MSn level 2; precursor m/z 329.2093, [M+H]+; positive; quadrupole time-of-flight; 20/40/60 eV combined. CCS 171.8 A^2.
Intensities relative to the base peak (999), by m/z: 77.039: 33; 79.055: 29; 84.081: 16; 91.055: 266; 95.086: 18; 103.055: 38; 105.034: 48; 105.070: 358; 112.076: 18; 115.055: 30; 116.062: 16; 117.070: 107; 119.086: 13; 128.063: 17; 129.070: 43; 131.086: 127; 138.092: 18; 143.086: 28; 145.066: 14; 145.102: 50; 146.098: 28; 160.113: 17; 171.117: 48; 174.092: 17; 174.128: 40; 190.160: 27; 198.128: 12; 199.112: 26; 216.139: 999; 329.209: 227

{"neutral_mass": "328.2012", "precursor_ion": "C17H25N6O+", "fragments": "216.139 C14H18NO+; 171.117 C13H15+; 145.102 C11H13+; 131.086 C10H11+; 129.070 C10H9+; 117.070 C9H9+; 105.070 C8H9+; 91.055 C7H7+", "diagnostic_ions": "77.039 = phenyl", "formula": "C17H24N6O", "rdbe": "9", "groups": "urea; benzene ring", "smiles": "Cn1nnc(CNC(=O)N2CCCC(C)(c3ccccc3)CC2)n1"}
